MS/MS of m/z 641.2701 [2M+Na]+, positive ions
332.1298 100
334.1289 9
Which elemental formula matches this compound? C16H23NO3S. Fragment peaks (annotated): 332.1298 C16H23NNaO3S+. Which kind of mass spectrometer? Bruker timsTOF Pro 2. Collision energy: 40 eV. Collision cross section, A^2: 230.2.
